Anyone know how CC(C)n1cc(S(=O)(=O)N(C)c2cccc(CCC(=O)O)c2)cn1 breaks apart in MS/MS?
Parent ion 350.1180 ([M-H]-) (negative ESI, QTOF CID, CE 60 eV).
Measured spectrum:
235.052 0.02; 173.039 0.07 [C6H9N2O2S-]
171.093 0.04; 144.082 0.05 [C10H10N-]
132.081 0.64 [C9H10N-]; 129.984 0.15 [C3H2N2O2S-]
109.078 1.00 [C6H9N2-]; 105.059 0.38 [C7H7N-]
102.973 0.13; 101.966 0.11
93.046 0.07 [C5H5N2-]; 82.018 0.04
81.058 0.26; 67.031 0.03 [C3H3N2-]
63.963 0.02 [O2S-]
